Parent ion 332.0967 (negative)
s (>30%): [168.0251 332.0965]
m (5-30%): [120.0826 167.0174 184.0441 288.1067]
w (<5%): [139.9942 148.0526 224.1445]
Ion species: [M-H]-. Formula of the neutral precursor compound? C17H19NO4S. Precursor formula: C17H18NO4S-. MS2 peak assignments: 288.1067 C16H18NO2S-; 168.0251 C8H8O2S-; 167.0174 C8H7O2S-. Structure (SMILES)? Cc1cccc(N(C)S(=O)(=O)c2ccc(CCC(=O)O)cc2)c1. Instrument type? Bruker timsTOF Pro 2. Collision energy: 20 eV. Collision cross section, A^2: 173.0.
